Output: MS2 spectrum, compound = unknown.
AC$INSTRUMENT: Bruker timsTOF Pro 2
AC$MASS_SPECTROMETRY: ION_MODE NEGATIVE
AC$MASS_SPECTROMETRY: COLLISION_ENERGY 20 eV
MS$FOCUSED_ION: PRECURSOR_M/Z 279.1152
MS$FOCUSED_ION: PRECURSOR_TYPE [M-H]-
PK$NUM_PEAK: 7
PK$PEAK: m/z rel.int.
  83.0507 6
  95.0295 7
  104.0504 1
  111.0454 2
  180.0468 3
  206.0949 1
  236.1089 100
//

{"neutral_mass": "280.1223", "precursor_ion": "C14H16FN2O3-", "formula": "C14H17FN2O3", "rdbe": "7", "groups": "amide; benzene ring; aryl fluoride", "smiles": "NC(=O)C(NC(=O)C1CCCCO1)c1ccc(F)cc1"}
